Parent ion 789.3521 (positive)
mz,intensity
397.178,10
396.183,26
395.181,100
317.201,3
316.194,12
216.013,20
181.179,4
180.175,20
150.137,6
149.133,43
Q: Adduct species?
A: [2M+H]+
Q: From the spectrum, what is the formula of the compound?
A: C20H27FN2O3S
Q: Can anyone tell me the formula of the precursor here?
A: C40H55F2N4O6S2+
Q: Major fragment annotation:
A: 216.013 C8H7FNO3S+; 180.175 C12H22N+
Q: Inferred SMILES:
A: CN(CC12CC3CC(CC(C3)C1)C2)C(=O)c1cc(F)ccc1NS(C)(=O)=O
Q: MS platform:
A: Bruker timsTOF Pro 2
Q: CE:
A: 60 eV
Q: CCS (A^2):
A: 263.8
